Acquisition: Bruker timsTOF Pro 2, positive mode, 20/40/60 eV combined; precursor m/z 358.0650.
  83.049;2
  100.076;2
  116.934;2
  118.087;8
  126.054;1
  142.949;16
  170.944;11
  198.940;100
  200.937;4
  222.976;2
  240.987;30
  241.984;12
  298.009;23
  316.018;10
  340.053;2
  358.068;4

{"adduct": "[M+H]+", "formula": "C15H20BrNO4", "precursor_ion": "C15H21BrNO4+", "fragments": "298.009 C12H13BrNO3+; 241.984 C9H9BrNO2+; 240.987 C10H10BrO2+; 198.940 C7H4BrO2+; 142.949 C5H4Br+", "rdbe": "6", "smiles": "CC(C)Oc1cc(Br)ccc1C(=O)NC(C)C(C)C(=O)O"}
